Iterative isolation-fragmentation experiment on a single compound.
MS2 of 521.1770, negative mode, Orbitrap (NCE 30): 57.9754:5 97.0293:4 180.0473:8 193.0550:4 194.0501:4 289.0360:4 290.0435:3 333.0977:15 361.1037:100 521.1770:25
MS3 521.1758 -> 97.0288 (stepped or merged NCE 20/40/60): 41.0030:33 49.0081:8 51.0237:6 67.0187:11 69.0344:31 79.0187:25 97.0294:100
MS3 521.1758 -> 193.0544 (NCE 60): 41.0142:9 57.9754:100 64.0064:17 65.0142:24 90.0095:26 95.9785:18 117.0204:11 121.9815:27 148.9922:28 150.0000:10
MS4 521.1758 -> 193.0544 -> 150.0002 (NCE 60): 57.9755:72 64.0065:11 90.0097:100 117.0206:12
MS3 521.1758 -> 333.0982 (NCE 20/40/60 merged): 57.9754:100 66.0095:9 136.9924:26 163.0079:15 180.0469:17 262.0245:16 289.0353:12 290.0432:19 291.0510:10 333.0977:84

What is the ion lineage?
C23H27F2N6O4S- -(C18H22F2N6O2S)-> C5H5O2-
Fragmented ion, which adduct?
[M-H]-
What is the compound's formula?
C23H28F2N6O4S
Class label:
Triazolopyrimidines
Which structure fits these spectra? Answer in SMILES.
N(c1nc(SCCC)nc2c1nnn2C1CC(OCCO)C(O)C1O)C1CC1c1ccc(F)c(F)c1
Compound:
Ticagrelor
